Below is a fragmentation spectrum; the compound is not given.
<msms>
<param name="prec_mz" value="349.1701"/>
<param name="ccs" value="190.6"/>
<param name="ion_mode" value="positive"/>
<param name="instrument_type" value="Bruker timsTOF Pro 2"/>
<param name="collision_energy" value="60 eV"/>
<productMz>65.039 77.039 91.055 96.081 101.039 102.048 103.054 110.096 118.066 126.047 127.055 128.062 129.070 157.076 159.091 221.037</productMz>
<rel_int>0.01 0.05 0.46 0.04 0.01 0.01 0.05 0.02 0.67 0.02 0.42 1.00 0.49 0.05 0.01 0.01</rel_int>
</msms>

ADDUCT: [M+H]+
FORMULA: C17H24N4O2S
GROUPS: primary amine, sulfonamide, benzene ring, piperidine, pyrazole
SMILES: Cc1ccc(-n2cc(S(=O)(=O)N3CCCC(C(C)N)C3)cn2)cc1
